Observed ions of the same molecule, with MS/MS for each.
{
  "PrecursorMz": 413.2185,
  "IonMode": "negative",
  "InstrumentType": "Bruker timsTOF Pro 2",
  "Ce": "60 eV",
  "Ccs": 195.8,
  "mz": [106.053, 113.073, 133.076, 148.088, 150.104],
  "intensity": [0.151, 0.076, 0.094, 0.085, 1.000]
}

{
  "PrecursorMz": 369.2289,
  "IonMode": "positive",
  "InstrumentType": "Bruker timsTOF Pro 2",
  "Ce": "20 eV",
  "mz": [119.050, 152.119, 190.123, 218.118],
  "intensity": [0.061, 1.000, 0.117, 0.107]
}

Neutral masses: 368.2203 from 413.2185 as [M+HCOO]-; 368.2216 from 369.2289 as [M+H]+.
Which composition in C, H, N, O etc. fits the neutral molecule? C21H28N4O2
Formula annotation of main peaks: from the [M+H]+ precursor, 218.118 C13H16NO2+, 190.123 C12H16NO+, 152.119 C8H14N3+, 119.050 C8H7O+
Inferred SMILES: Cc1ccccc1C(=O)NC(C(=O)N1CCC(c2ccn[nH]2)CC1)C(C)C
